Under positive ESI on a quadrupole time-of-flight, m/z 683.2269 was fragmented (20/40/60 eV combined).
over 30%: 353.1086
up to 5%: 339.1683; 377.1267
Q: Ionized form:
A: [2M+Na]+
Q: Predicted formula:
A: C15H17F3N2O3
